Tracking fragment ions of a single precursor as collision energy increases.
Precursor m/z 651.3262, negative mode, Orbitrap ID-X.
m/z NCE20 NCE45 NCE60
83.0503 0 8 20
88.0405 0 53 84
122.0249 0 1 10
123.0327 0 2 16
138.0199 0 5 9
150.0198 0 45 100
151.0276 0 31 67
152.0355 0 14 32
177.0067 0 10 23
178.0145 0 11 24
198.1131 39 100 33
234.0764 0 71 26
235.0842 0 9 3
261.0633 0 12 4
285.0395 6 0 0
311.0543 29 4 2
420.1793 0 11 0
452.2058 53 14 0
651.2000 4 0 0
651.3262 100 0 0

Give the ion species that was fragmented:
[M-H]-
Give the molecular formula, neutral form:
C36H48N2O9
Class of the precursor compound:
Organic acids and derivatives / Carboxylic acids and derivatives
Proposed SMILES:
C1=CC=CCC(OC(=O)C(C)NC(=O)C2CCCCC2)C(C)C(O)C(C)=CCCC2=C(O)C(=O)C=C(NC(=O)CC(OC)C=C1)C2=O
Annotated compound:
Hydroxymycotrienin A
